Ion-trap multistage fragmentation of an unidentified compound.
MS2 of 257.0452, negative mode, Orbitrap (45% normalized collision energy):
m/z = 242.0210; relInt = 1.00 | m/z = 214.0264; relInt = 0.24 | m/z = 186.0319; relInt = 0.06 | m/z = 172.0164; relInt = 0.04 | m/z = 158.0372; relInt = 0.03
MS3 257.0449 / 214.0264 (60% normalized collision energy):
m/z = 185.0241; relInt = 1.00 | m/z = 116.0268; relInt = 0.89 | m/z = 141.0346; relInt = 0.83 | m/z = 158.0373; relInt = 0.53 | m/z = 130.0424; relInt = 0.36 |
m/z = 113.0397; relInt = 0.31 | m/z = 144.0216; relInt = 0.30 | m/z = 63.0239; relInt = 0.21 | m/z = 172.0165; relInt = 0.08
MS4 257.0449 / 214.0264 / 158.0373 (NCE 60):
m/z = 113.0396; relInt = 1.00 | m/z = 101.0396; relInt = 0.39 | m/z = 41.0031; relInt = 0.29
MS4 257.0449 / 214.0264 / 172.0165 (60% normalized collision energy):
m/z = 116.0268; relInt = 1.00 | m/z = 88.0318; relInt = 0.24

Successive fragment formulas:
C14H9O5-, minus C2H3O gives C12H6O4-, minus C2O2 gives C10H6O2-
C14H9O5-, minus C2H3O gives C12H6O4-, minus C2H2O gives C10H4O3-
ADDUCT: [M-H]-
FORMULA: C14H10O5
SMILES: COc1cc(O)cc2oc3cc(O)ccc3c(=O)c12
